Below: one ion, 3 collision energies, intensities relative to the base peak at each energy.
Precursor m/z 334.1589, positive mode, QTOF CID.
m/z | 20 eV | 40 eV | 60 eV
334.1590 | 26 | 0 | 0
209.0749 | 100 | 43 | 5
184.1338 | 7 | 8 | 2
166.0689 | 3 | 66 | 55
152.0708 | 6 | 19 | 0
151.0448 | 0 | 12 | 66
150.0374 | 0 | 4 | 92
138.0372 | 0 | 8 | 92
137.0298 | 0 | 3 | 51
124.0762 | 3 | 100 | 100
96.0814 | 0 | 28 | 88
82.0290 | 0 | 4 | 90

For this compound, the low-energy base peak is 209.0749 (C10H13N2OS+) and the high-energy base peak is 124.0762 (C7H10NO+).
adduct	[M+H]+
formula	C17H23N3O2S
smiles	Cc1cnc(C2CCN(C(=O)c3oc(C(C)C)nc3C)CC2)s1
